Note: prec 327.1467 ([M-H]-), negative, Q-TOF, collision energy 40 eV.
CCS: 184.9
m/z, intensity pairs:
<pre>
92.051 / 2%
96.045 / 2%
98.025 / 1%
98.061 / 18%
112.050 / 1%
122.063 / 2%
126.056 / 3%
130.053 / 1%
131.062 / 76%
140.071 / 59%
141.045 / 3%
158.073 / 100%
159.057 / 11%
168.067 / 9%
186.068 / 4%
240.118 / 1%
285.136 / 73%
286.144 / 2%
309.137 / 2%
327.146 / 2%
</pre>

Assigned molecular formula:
C17H20N4O3
Peak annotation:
285.136 C15H17N4O2-, 168.067 C8H10NO3-, 158.073 C9H8N3-, 140.071 C7H10NO2-, 98.061 C5H8NO-
Groups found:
amide; alcohol; benzene ring; piperidine; pyrazole
Give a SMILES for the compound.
CC(=O)N1CCCC(O)(C(=O)Nc2cnn(-c3ccccc3)c2)C1
